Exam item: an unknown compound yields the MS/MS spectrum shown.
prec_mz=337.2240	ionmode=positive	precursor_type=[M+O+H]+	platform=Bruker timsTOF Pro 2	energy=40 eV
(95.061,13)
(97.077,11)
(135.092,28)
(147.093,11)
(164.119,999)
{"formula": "C17H28N4O2", "groups": "amide, methoxy, tertiary amine, piperidine, pyrrolidine, pyrazole", "smiles": "COCCC(=O)N1CCCC(c2[nH]ncc2CN2CCCC2)C1"}
